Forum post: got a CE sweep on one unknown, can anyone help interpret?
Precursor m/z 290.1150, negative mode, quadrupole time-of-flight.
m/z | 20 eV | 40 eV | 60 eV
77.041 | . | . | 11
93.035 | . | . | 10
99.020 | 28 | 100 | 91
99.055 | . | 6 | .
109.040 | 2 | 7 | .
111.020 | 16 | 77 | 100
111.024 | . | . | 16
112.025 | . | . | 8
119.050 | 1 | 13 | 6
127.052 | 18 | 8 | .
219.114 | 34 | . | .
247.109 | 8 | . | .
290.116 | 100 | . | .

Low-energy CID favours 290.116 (C14H16N3O4-), whereas high-energy CID favours 111.020 (C4H3N2O2-).
1. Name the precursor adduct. [M-H]-
2. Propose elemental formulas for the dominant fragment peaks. 219.114 C12H15N2O2-, 127.052 C5H7N2O2-, 119.050 C8H7O-, 111.020 C4H3N2O2-, 99.020 C3H3N2O2-, 77.041 C6H5-
3. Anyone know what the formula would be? C14H17N3O4
4. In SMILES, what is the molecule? O=C(CCC1NC(=O)NC1=O)NC1CCCc2occc21
